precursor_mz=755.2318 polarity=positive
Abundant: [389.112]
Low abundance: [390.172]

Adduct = [2M+Na]+
Formula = C20H18N2O5
Instrument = Bruker timsTOF Pro 2
Collision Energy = 20 eV
Ccs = 264.7
